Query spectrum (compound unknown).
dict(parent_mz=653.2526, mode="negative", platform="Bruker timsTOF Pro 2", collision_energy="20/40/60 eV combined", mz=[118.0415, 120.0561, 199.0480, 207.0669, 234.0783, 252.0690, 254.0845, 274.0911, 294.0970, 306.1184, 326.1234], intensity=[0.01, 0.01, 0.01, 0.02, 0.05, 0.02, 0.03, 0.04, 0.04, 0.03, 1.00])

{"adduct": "[2M-H]-", "neutral_mass": "327.1307", "fragments": "326.1234 C14H15F3N5O-; 294.0970 C13H11F3N5-; 274.0911 C13H10F2N5-", "formula": "C14H16F3N5O", "smiles": "COC1CC(c2ncn[nH]2)N(Cc2ccc(C(F)(F)F)cn2)C1", "name": "2-{[(2S,4R)-4-methoxy-2-(1H-1,2,4-triazol-5-yl)pyrrolidin-1-yl]methyl}-5-(trifluoromethyl)pyridine"}
